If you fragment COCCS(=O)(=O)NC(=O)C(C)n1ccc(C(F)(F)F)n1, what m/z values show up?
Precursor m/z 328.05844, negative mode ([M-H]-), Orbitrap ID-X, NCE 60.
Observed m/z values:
faint [0-5%] at m/z 63.96196 [O2S-] 87.00468 138.02251 [C3H8NO3S-] 160.00688 [C5H6NO3S-].
moderate [5-30%] at m/z 79.98068 [H2NO2S-] 105.99636 [C2H4NO2S-].
intense [30-100%] at m/z 41.99808 [CNO-] 135.01696 [C4H2F3N2-].
